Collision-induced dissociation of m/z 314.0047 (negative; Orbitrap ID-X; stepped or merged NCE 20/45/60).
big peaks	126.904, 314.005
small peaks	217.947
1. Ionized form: [M-H]-
2. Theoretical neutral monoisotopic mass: 315.0120
3. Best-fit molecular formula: C12H14INO
4. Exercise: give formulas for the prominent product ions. 126.904 I-
5. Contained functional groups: amide; benzene ring
6. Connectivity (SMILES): O=C(Nc1ccc(I)cc1)C1CCCC1
